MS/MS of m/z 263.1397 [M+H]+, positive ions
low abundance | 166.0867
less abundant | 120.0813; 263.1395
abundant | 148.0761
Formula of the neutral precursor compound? C14H18N2O3
For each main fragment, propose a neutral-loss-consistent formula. 148.0761 C9H10NO+; 120.0813 C8H10N+
Functional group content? carboxylic acid, amide, pyridine, pyrrolidine
Any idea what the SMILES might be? O=C(O)C1CCCN1C(=O)CCCc1ccccn1
MS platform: Bruker timsTOF Pro 2
CE: 20 eV
CCS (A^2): 157.3
